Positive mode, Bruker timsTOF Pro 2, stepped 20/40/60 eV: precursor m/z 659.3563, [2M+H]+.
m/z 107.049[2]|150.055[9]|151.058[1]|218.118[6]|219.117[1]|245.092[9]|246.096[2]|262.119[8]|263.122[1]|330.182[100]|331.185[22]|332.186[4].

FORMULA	C18H23N3O3
FRAGMENTS	330.182 C18H24N3O3+; 245.092 C13H13N2O3+; 150.055 C8H8NO2+
NAME	N-cyclopentyl-4-{[3-(propan-2-yl)-1,2,4-oxadiazol-5-yl]methoxy}benzamide
SMILES	CC(C)c1noc(COc2ccc(C(=O)NC3CCCC3)cc2)n1
